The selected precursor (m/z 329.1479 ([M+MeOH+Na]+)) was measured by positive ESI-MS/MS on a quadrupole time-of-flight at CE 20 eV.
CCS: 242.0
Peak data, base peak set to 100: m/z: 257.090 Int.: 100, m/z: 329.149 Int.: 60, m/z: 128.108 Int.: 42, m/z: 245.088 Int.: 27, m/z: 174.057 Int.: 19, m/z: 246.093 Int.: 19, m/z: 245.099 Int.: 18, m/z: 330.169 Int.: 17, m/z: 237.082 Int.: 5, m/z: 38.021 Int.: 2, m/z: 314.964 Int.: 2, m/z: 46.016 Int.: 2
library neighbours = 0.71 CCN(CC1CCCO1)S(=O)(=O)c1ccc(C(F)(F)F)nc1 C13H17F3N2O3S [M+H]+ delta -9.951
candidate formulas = C12H19FN2O4 (-1.5 ppm), C15H18N2O3 (+2.6 ppm), C14H23ClO3 (-4.0 ppm), C11H22F3O2P (+5.5 ppm); 19 CHNOPSFCl formulas within 10 ppm
formula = C15H18N2O3
precursor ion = C16H22N2NaO4+
fragments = 257.090 C12H14N2NaO3+, 174.057 C10H8NO2+, 128.108 C7H14NO+
smiles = O=C1CN(C(=O)CCC2CCCO2)c2ccccc2N1
